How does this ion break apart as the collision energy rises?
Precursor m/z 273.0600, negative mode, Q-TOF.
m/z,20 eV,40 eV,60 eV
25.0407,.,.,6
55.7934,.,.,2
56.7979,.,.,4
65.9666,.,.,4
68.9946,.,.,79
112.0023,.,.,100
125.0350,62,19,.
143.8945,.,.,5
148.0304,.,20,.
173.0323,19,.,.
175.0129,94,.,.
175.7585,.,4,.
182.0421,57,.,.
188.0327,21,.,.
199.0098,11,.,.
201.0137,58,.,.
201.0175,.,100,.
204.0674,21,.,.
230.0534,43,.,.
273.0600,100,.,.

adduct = [M-H]-
fragments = 230.0534 C9H7F3N3O-, 173.0323 C7H4F3N2-, 148.0304 C7H3FN3-, 125.0350 C5H5N2O2-, 68.9946 CF3-
formula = C10H9F3N4O2
smiles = CN1C(=O)CN(c2ccc(C(F)(F)F)nn2)CC1=O
